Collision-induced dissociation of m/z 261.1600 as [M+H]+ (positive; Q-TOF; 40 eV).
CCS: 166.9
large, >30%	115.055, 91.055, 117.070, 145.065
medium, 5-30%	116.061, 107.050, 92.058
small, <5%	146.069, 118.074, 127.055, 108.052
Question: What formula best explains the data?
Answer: C15H20N2O2
Question: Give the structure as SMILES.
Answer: C#CCOc1ccc(CNC(C)CC(=O)NC)cc1
